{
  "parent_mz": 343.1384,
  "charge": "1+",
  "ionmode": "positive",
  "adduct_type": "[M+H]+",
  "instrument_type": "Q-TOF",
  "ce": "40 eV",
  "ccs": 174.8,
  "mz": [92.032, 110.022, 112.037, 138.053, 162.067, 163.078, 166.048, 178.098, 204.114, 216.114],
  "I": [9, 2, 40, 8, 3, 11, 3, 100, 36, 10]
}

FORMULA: C15H17F3N4O2
SMILES: CCc1nn(C2CCN(CC(F)(F)F)C2=O)c(=O)c(C#N)c1CC
